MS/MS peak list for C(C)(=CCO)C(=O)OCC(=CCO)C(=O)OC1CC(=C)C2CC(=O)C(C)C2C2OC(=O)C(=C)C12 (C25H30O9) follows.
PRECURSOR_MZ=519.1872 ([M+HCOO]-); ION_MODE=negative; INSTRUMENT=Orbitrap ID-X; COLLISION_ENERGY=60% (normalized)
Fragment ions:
large:
97.0292 [C5H5O2-] 115.0398 [C5H7O3-]
medium:
44.9978 [CHO2-] 69.0343 [C4H5O-] 71.0499 [C4H7O-] 85.0292 [C4H5O2-] 113.0241 [C5H5O3-]
small:
57.0342 [C3H5O-] 95.0501 [C6H7O-] 131.0349 [C5H7O4-] 149.0969 [C10H13O-] 199.1122 [C14H15O-]
